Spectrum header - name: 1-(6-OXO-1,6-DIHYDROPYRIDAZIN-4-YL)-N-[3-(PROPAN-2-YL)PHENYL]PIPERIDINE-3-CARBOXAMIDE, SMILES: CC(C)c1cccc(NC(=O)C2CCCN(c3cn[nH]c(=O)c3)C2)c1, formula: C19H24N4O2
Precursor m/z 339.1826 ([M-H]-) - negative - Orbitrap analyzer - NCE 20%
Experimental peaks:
dominant, > 30 %	339.1813 [C19H23N4O2-]
intermediate, 5–30 %	134.0967 [C9H12N-] 192.0768 [C9H10N3O2-] 269.1647
minor, ≤ 5 %	41.9980 [CNO-] 83.0244 136.0508 [C6H6N3O-] 177.0660 [C9H9N2O2-] 201.1023 [C12H13N2O-] 296.1756
